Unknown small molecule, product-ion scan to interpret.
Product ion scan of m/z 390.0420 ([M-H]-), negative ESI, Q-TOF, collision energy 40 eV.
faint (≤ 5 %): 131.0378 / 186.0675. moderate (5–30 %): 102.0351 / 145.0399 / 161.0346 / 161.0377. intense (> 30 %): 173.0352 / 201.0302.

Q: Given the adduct [M-H]-, what is the neutral mass? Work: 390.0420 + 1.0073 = 391.0493 Da.
Elemental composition C18H15Cl2N3O3 (+0.6 ppm, RDBE 12), picked from 191 formulas within 10 ppm.
Main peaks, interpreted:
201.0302 C10H5N2O3-, loss of C8H9Cl2N
173.0352 C9H5N2O2-, loss of C9H9Cl2NO
161.0346 C8H5N2O2-, loss of C10H9Cl2NO
145.0399 C8H5N2O-, loss of C10H9Cl2NO2
Portions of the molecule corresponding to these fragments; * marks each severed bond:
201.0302 *C(=O)Cn1c(=O)[nH]c(=O)c2ccccc21
173.0352 *Cn1c(=O)[nH]c(=O)c2ccccc21
161.0346 *n1c(=O)[nH]c(=O)c2ccccc21
Everything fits N-[(3,4-dichlorophenyl)methyl]-2-(2,4-dioxo-1,2,3,4-tetrahydroquinazolin-1-yl)-N-methylacetamide, C18H15Cl2N3O3, SMILES CN(Cc1ccc(Cl)c(Cl)c1)C(=O)Cn1c(=O)[nH]c(=O)c2ccccc21.
